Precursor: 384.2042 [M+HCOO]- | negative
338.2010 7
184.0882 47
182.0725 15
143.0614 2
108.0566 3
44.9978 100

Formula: C19H25N5O
Fragments: 184.0882 C11H10N3-; 182.0725 C11H8N3-; 108.0566 C5H6N3-
Smiles: C1CNCCC1(C)CNC(=O)c1cccc(Nc2ccc(C)nn2)c1
Instrument: Orbitrap ID-X
Collision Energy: 60% (normalized)
